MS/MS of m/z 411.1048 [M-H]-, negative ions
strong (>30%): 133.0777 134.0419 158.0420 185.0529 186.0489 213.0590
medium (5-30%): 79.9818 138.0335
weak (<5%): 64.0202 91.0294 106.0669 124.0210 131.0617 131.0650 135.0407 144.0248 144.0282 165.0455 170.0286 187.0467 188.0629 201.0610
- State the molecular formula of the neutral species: C19H17FN6O2S
- Which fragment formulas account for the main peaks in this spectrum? 213.0590 C11H6FN4-, 170.0286 C7H8NO2S-, 79.9818 H2NO2S-
- Best-matching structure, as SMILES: Cc1cc(CNc2ccc3nnc(-c4ccc(F)cc4)n3n2)ccc1S(N)(=O)=O
- Instrument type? Bruker timsTOF Pro 2
- CE: 60 eV
- Collision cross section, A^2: 192.9
